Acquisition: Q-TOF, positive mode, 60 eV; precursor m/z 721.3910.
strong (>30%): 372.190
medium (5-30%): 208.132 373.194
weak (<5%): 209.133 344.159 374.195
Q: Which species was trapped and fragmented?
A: [2M+Na]+
Q: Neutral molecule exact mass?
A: 349.2002
Q: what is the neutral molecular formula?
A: C18H27N3O4
Q: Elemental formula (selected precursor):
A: C36H54N6NaO8+
Q: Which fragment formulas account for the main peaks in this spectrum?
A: 372.190 C18H27N3NaO4+; 344.159 C16H23N3NaO4+; 208.132 C10H19NNaO2+
Q: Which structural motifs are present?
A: urea; pyridine
Q: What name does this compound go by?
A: 1-(2-ethoxypyridin-3-yl)-3,3-bis[(oxolan-2-yl)methyl]urea
Q: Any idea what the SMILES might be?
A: c1(OCC)ncccc1NC(=O)N(CC1CCCO1)CC1CCCO1
